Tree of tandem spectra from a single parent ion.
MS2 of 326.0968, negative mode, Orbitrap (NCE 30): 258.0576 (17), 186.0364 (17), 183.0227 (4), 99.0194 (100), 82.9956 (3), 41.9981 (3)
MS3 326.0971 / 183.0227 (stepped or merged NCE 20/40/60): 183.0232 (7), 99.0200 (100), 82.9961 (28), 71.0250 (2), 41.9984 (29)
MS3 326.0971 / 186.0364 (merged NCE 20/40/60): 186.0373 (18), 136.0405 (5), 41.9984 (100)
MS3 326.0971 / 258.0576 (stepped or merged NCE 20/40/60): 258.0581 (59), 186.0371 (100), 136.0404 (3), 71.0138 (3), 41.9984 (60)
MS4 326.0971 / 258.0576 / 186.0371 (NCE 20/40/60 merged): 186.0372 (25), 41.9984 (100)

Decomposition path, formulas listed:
C17H16N3O2S-, minus C10H9N gives C7H7N2O2S-
Precursor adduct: [M-H]-. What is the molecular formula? C17H17N3O2S. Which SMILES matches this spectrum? O=C(CNC(=O)c1cccs1)NCCc1c[nH]c2ccccc12.
